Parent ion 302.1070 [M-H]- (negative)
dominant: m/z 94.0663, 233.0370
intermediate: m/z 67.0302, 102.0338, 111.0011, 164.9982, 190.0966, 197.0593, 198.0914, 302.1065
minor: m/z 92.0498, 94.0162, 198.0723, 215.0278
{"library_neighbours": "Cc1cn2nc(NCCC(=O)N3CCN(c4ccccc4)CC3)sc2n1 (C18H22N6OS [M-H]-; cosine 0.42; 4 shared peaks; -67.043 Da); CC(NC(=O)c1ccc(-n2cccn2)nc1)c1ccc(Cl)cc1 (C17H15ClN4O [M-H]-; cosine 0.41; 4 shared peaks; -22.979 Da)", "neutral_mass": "303.1138", "formula": "C16H18ClN3O", "fragments": "233.0370 C11H8ClN3O-; 198.0914 C13H12NO-; 197.0593 C11H7N3O-; 190.0966 C10H12N3O-; 164.9982 C8H4ClNO-; 111.0011 C6H4Cl-; 94.0663 C6H8N-; 67.0302 C3H3N2-", "groups": "amide, benzene ring, pyrazole, aryl chloride", "smiles": "O=C(NC(c1cccc(Cl)c1)C1CCCC1)c1cc[nH]n1", "instrument": "Bruker timsTOF Pro 2", "collision_energy": "40 eV", "ccs": "179.1"}
